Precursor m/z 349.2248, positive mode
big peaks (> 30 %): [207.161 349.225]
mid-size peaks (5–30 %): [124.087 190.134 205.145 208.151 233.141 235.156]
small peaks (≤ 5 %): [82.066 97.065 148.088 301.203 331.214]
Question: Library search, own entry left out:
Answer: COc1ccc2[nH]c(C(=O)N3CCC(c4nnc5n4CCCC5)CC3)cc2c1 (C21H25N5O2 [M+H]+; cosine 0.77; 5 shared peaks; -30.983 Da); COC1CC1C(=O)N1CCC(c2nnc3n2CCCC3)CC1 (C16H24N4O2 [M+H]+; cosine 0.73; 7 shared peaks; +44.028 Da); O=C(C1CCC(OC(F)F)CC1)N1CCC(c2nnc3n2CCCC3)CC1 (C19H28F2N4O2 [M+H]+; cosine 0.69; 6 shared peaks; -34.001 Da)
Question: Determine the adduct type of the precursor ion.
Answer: [M+H]+
Question: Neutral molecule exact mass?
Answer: 348.2161
Question: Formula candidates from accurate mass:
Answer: C18H28N4O3 (+4.0 ppm), C15H30ClFN6 (-8.4 ppm), C10H27F3N8O2 (-9.7 ppm); 21 CHNOPSFCl formulas within 10 ppm
Question: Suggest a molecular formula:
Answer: C18H28N4O3
Question: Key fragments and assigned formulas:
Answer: 207.161 C11H19N4+, 190.134 C11H16N3+, 124.087 C6H10N3+
Question: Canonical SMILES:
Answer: N1(C(=O)C(O)C2CCOCC2)CCC(c2nnc3n2CCCC3)CC1
Question: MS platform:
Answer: Bruker timsTOF Pro 2
Question: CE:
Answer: 20/40/60 eV combined
Question: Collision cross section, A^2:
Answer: 183.0
